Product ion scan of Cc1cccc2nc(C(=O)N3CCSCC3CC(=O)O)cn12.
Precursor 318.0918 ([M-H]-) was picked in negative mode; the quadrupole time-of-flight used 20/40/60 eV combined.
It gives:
peakList = [(73.012,70),(131.062,50),(174.067,5),(214.099,100),(274.103,5),(318.092,83)]
Ion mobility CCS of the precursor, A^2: 175.5
